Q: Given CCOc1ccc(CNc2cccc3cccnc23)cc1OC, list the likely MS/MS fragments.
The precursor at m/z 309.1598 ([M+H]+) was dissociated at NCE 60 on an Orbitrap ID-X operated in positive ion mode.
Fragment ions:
tall (> 30 %) | 137.0594 [C8H9O2+]
medium (5–30 %) | 94.0410 [C6H6O+] 122.0359 [C7H6O2+]
short (≤ 5 %) | 66.0461
